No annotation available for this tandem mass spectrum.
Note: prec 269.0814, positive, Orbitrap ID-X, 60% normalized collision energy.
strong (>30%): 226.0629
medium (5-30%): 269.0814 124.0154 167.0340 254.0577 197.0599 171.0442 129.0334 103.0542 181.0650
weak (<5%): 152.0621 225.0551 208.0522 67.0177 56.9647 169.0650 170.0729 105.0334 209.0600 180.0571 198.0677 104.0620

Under [M+H]+, neutral M equals 269.0814 - 1.0073 = 268.0741 Da.
Even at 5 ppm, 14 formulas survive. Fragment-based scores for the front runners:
C8H14ClFN4O3 +1.0 ppm, 82%
C7H14FN4O4P +1.7 ppm, 95%
C16H12O4 +2.1 ppm, 98%
C14H14F2OS +2.9 ppm, 83%
Scoring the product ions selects C16H12O4 (mass error +2.1 ppm, RDBE 11).
Going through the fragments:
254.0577 C15H10O4+, loss of a methyl radical (CH3)
226.0629 C14H10O3+, loss of C2H3O
225.0551 C14H9O3+, loss of C2H4O
208.0522 C14H8O2+, loss of C2H5O2
129.0334 C9H5O+, loss of C7H8O3
Biosynthetic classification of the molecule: Shikimates and Phenylpropanoids / Flavonoids
Identity: Tectochrysin, C16H12O4, structure COc1cc(O)c2c(=O)cc(-c3ccccc3)oc2c1.
